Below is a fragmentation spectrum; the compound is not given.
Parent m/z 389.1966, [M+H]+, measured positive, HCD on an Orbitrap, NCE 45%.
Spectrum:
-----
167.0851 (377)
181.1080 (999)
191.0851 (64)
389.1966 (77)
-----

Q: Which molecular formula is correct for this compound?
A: C23H24N4O2
Q: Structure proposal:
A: O=C(CC(c1ccccc1)c1ccccc1)Nc1cc(N2CCOCC2)ncn1
